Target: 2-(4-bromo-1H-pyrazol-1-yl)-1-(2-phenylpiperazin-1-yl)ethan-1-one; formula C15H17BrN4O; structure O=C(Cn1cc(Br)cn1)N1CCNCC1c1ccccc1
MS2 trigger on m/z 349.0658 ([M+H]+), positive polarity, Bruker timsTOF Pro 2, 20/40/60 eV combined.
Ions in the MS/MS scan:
**30-100%** 120.081 158.956 229.993 349.067
**5-30%** 72.044
CCS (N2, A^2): 175.7
